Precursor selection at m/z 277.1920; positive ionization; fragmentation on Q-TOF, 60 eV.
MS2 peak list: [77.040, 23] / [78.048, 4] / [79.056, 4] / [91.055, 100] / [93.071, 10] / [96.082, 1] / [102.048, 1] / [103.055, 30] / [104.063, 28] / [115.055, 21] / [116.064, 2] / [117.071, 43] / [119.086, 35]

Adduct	[M+H]+
Formula	C16H24N2O2
Name	2-{1-[(2-ethylphenyl)methyl]-3-hydroxypiperidin-3-yl}acetamide
Smiles	CCc1ccccc1CN1CCCC(O)(CC(N)=O)C1
